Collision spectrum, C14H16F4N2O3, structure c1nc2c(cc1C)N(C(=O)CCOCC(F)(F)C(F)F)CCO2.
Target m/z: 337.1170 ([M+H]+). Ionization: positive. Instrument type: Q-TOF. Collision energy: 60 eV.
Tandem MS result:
80.0499 66.3%;
81.0573 38.9%;
82.0649 24.8%;
92.0499 67.4%;
94.0653 14.1%;
95.0636 16.8%;
96.0810 18.6%;
106.0655 29.8%;
109.0524 18.1%;
117.0451 26.3%;
118.0530 17.8%;
123.0922 33.7%;
132.0686 14.3%;
133.0762 48.6%;
149.0719 22.5%;
151.0869 100.0%
CCS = 168.3
